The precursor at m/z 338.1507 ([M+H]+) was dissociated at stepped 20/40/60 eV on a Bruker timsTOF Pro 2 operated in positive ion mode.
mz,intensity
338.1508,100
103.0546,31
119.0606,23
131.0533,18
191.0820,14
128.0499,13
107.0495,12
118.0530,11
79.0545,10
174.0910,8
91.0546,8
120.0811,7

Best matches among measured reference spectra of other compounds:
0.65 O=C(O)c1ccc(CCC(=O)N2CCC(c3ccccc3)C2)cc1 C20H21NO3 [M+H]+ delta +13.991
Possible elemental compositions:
C11H21ClFN7O2 (+1.5 ppm), C19H19N3O3 (+2.3 ppm), C12H16FN9O2 (+6.9 ppm), C9H20ClF4N7 (+8.7 ppm); 49 CHNOPSFCl formulas within 10 ppm
What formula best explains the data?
C19H19N3O3
Determine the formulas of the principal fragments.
174.0910 C11H12NO+, 128.0499 C9H6N+, 120.0811 C8H10N+, 119.0606 C7H7N2+, 118.0530 C7H6N2+, 103.0546 C8H7+, 91.0546 C7H7+, 79.0545 C6H7+
Output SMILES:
O=C(CCn1cnc2ccccc21)NC(Cc1ccccc1)C(=O)O
Identify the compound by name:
(2R)-2-[3-(1H-1,3-benzodiazol-1-yl)propanamido]-3-phenylpropanoic acid
